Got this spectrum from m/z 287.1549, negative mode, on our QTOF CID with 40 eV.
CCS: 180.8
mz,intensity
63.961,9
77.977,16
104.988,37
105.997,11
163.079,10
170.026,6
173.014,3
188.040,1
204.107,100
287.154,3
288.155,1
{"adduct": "[M-H]-", "formula": "C12H24N4O2S", "groups": "sulfonamide", "smiles": "CC(NS(=O)(=O)CC(C)C(C)(C)C)c1nncn1C"}
